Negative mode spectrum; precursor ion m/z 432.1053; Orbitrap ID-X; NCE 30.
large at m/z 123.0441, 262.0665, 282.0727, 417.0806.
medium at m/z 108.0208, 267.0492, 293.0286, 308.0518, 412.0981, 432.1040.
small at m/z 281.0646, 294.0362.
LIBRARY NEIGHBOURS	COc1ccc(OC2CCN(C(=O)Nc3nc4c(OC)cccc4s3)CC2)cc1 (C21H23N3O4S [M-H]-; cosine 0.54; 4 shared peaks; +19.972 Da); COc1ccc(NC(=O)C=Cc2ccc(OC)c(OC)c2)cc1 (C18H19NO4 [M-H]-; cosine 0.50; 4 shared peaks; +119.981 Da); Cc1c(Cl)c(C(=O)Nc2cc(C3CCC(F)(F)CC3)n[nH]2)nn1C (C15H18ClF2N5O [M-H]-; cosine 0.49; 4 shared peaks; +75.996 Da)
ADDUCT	[M-H]-
NEUTRAL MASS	433.1137
FORMULA	C22H18F3NO5
FRAGMENTS	417.0806 C21H14F3NO5-; 123.0441 C7H7O2-; 108.0208 C6H4O2-
GROUPS	amide, phenol, methoxy, benzene ring, trifluoromethyl
SMILES	COc1cccc(Oc2ccc(C(F)(F)F)cc2NC(=O)c2ccc(O)c(OC)c2)c1
NAME	4-hydroxy-3-methoxy-N-[2-(3-methoxyphenoxy)-5-(trifluoromethyl)phenyl]benzamide
